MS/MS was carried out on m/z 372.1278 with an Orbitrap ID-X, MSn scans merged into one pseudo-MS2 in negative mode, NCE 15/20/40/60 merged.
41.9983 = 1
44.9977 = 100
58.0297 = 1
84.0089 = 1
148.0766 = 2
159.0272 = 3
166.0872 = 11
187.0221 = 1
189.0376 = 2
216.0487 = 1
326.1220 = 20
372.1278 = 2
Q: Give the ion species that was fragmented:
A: [M+HCOO]-
Q: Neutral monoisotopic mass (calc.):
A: 327.1293
Q: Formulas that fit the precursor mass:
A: C19H21NO2S (+0.9 ppm), C10H22ClN5O5 (-4.1 ppm), C14H21F4NOS (+4.9 ppm); 20 CHNOPSFCl formulas within 5 ppm
Q: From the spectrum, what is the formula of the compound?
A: C19H21NO2S
Q: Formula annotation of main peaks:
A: 326.1220 C19H20NO2S-, 166.0872 C9H12NO2-
Q: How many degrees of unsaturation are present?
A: 10
Q: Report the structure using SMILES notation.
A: O=C(NCC(O)c1ccc(-c2cccs2)cc1)C1CC=CCC1
